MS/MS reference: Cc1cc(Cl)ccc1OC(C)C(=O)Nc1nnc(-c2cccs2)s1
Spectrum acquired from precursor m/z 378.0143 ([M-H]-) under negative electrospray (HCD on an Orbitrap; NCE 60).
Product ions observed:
ABUNDANT (over 30%) at m/z 141.0104.
LESS ABUNDANT (5 to 30%) at m/z 57.9751 95.0244 165.0216.
LOW ABUNDANCE (up to 5%) at m/z 68.0010 235.9948.
